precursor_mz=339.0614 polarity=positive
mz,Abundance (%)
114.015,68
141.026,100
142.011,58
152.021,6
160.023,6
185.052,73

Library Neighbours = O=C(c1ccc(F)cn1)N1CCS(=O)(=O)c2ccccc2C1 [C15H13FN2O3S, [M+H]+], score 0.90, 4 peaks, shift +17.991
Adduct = [M+H]+
Formula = C15H12F2N2O3S
Fragments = 185.052 C8H7F2N2O+, 142.011 C6H2F2NO+, 141.026 C6H3F2N2+, 114.015 C5H2F2N+
Smiles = c12ccccc1S(=O)(=O)CCN(C(=O)c1ncc(F)cc1F)C2
Instrument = Bruker timsTOF Pro 2
Collision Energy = 40 eV
Ccs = 166.8
